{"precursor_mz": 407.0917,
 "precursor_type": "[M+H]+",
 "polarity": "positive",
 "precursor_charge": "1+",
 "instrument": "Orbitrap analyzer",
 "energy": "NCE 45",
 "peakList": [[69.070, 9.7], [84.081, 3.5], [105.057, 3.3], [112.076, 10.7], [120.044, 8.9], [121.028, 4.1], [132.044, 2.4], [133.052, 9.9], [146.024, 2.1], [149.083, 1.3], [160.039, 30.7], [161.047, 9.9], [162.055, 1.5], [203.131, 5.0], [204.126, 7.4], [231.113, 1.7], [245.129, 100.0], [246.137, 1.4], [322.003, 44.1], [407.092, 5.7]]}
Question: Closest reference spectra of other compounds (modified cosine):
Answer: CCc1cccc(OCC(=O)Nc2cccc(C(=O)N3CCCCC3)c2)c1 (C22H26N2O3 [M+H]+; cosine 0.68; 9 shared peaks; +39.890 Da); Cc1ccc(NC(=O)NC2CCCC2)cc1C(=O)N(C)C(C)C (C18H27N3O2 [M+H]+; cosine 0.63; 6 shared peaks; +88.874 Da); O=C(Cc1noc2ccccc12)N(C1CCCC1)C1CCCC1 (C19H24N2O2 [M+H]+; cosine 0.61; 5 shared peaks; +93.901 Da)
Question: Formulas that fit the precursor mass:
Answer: C15H18F3N4O2PS (+1.0 ppm), C24H16F2O2S (+1.3 ppm), C20H20Cl2N2O3 (-1.7 ppm), C14H17F3N6OS2 (-3.2 ppm), C27H15FOS (+4.1 ppm); 116 CHNOPSFCl formulas within 5 ppm
Question: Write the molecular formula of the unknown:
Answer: C20H20Cl2N2O3
Question: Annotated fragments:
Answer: 322.003 C15H10Cl2NO3+; 245.129 C14H17N2O2+; 160.039 C9H6NO2+
Question: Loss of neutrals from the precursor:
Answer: C5H11N (piperidine) to 322.003
Question: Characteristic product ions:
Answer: 84.081 = tetrahydropyridinium (piperidine type)
Question: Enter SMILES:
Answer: O=C(COc1ccc(Cl)cc1Cl)Nc1ccc(C(=O)N2CCCCC2)cc1
